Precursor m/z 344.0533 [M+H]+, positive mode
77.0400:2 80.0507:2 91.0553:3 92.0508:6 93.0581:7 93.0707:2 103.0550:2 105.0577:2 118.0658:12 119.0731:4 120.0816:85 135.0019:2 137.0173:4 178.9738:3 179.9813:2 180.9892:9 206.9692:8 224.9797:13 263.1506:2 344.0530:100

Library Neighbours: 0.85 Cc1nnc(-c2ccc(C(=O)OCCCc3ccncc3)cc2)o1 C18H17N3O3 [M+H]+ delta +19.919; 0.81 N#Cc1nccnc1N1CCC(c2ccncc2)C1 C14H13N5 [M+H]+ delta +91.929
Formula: C16H13N3O2S2
Fragments: 224.9797 C8H5N2O2S2+; 206.9692 C8H3N2OS2+; 180.9892 C7H5N2S2+; 120.0816 C8H10N+; 119.0731 C8H9N+; 118.0658 C8H8N+; 93.0581 C6H7N+; 92.0508 C6H6N+
Groups: ester; pyridine; thiophene; imidazole; thiazole
Smiles: s1c(C(=O)OCCCc2ccncc2)cc2c1nc1sccn12
Instrument: Bruker timsTOF Pro 2
Collision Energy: 20/40/60 eV combined
Ccs: 178.0
